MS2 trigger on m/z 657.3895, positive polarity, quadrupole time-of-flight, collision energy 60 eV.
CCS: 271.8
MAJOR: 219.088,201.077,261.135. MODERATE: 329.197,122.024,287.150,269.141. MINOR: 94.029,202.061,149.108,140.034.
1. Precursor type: [2M+H]+
2. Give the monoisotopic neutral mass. 328.1899
3. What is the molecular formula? C18H24N4O2
4. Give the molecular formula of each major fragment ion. 329.197 C18H25N4O2+, 287.150 C15H19N4O2+, 269.141 C15H17N4O+, 261.135 C13H17N4O2+, 219.088 C10H11N4O2+, 201.077 C10H9N4O+, 122.024 C6H4NO2+
5. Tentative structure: C1CCCC1n1ncc(NC(=O)c2cccc(OC(C)C)n2)c1C
